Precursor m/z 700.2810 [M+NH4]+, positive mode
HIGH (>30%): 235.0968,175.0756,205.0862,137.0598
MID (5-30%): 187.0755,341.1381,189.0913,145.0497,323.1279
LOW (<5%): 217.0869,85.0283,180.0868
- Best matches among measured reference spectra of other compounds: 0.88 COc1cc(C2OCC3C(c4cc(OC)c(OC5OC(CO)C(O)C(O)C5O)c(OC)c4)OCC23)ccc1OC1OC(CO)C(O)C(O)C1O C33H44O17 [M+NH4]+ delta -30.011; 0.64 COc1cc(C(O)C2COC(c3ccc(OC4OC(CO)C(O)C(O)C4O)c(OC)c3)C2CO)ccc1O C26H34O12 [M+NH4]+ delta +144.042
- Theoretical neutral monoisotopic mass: 682.2473
- Give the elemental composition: C32H42O16
- PRECURSOR_FORMULA: C32H46NO16+
- Which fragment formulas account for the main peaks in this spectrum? 341.1381 C20H21O5+, 235.0968 C13H15O4+, 205.0862 C12H13O3+, 189.0913 C12H13O2+, 187.0755 C12H11O2+, 175.0756 C11H11O2+, 145.0497 C6H9O4+, 137.0598 C8H9O2+
- SMILES: COc1cc(C2OCC3C(c4ccc(OC5OC(CO)C(O)C(O)C5O)c(OC)c4)OCC23)ccc1OC1OC(CO)C(O)C(O)C1O
- Which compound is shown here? Pinoresinol diglucoside
- Where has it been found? Eucommia ulmoides, Sedum sarmentosum and 1 more
- Instrument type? Orbitrap ID-X
- Which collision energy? 20% (normalized)
